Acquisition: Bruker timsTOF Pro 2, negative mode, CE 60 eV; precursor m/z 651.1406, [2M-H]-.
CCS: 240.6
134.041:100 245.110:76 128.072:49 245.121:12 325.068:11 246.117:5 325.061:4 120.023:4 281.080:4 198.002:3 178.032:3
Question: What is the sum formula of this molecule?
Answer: C14H15FN2O4S
Question: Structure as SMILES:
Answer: C(=O)(O)C1CCCCN1S(=O)(=O)Cc1ccc(F)cc1C#N
